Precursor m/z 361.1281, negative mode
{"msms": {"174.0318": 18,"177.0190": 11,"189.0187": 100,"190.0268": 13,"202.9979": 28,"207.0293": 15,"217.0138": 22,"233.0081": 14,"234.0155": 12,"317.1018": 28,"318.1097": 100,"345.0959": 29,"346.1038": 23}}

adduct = [M-H]-
formula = C19H22O7
fragments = 346.1038 C18H18O7-; 345.0959 C18H17O7-; 318.1097 C17H18O6-; 317.1018 C17H17O6-; 189.0187 C10H5O4-
smiles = CCCCCCOC(=O)c1cc(=O)c(O)c2c(O)c(O)c(OC)cc2c1
name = CU-CPT22
instrument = Orbitrap ID-X
collision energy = NCE 45%
